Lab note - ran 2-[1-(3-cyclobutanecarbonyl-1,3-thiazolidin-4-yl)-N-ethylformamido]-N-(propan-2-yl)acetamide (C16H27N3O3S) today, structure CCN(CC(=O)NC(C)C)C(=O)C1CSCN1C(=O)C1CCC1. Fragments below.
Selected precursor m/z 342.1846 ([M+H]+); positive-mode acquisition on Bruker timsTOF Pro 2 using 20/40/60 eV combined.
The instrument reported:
83.049   44 C5H7O+
88.022   33 C3H6NS+
145.134   12 C7H17N2O+
170.064   97 C8H12NOS+
198.059   100 C9H12NO2S+
200.056   6
283.111   33 C13H19N2O3S+
Ion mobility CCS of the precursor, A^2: 181.7
